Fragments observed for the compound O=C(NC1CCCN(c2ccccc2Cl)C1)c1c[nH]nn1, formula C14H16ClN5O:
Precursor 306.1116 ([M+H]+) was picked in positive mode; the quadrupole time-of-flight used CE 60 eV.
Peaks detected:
75.024(9) (C6H3+)
77.039(13) (C6H5+)
96.020(18) (C3H2N3O+)
111.000(93) (C6H4Cl+)
117.058(18) (C8H7N+)
118.065(24) (C8H8N+)
130.065(40) (C9H8N+)
138.011(100) (C7H5ClN+)
140.027(39) (C7H7ClN+)
143.073(6) (C10H9N+)
144.081(18) (C10H10N+)
152.026(36) (C8H7ClN+)
158.097(12) (C11H12N+)
164.027(14) (C9H7ClN+)
166.042(14) (C9H9ClN+)
194.073(10) (C11H13ClN+)
Ion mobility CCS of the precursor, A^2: 167.8
